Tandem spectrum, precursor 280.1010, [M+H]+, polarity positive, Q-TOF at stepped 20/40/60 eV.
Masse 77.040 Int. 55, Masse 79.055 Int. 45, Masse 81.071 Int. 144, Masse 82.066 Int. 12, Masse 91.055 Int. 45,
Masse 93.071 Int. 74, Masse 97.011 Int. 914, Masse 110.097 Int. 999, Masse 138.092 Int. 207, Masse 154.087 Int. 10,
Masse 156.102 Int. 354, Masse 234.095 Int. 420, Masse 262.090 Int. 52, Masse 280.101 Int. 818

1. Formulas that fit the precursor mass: C11H18FNO4S (-1.2 ppm), C14H17NO3S (+2.9 ppm), C12H19F2NS2 (+3.7 ppm), C11H15F2NO5 (+6.8 ppm); 24 CHNOPSFCl formulas within 10 ppm
2. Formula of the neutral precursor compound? C14H17NO3S
3. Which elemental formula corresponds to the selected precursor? C14H18NO3S+
4. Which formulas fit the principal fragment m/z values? 234.095 C13H16NOS+, 156.102 C8H14NO2+, 138.092 C8H12NO+, 110.097 C7H12N+, 97.011 C5H5S+
5. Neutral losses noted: CH2O2 (formic acid (or H2O + CO)) to 234.095
6. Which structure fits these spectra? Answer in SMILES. O=C(Cc1ccsc1)N1CC2CCCC2(C(=O)O)C1
